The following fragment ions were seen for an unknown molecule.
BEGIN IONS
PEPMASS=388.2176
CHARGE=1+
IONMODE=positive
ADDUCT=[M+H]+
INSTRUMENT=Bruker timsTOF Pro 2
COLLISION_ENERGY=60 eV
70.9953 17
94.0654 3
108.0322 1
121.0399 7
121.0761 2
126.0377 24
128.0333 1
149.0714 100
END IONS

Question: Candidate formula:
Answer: C20H29N5OS
Question: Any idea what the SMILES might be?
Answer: CCc1nc(CN2CCC(CNC(=O)c3cnn4c3CCCC4)CC2)cs1
